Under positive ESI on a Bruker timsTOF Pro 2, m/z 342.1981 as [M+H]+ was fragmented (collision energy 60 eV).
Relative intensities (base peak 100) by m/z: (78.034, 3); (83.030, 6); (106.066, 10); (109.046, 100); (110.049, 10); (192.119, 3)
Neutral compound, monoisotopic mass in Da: 341.1903
Composition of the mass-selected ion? C20H25FN3O+
Which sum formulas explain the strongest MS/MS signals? 109.046 C7H6F+
Which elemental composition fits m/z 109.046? C7H6F+
Top-ranked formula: C20H24FN3O
Does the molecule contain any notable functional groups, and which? amide, tertiary amine, benzene ring, pyridine, piperidine, aryl fluoride
Tentative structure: CC(NC(=O)C1CCCN(Cc2cccc(F)c2)C1)c1ccccn1
